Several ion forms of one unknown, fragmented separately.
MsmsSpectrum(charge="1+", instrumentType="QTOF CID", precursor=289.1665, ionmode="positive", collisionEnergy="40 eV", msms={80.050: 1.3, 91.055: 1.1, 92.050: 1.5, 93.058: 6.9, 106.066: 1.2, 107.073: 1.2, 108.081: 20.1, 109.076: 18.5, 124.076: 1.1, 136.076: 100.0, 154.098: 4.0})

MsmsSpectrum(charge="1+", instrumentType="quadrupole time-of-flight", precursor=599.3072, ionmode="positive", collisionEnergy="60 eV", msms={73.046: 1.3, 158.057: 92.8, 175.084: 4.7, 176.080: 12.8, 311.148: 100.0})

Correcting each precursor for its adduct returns 288.1592 from 289.1665 as [M+H]+, 288.1590 from 599.3072 as [2M+Na]+.
Question: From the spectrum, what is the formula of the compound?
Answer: C15H20N4O2
Question: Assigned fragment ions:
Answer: from the [2M+Na]+ precursor, 311.148 C15H20N4NaO2+, 176.080 C7H11N3NaO+, 175.084 C8H12N2NaO+, 158.057 C8H9NNaO+
Question: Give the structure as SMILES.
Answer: C(=O)(Cn1nc(C)cc1C)NCc1c(C)cc(C)[nH]c1=O
